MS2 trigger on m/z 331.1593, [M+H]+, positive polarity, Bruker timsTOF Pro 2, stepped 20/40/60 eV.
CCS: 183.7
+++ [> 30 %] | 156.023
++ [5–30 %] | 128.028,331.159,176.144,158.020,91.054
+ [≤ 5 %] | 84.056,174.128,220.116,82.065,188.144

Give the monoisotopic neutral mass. 330.1514. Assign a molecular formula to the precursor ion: C17H23N4OS+. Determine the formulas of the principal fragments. 176.144 C12H18N+; 156.023 C5H6N3OS+; 128.028 C4H6N3S+; 91.054 C7H7+; 84.056 C3H6N3+. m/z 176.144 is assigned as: C12H18N+. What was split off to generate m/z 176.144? C5H5N3OS. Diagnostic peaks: 91.054 = benzyl/tropylium. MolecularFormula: C17H22N4OS. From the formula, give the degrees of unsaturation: 9. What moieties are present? amide, thioether, benzene ring, piperidine. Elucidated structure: Cn1cnnc1SCC(=O)N1CCC(Cc2ccccc2)CC1.
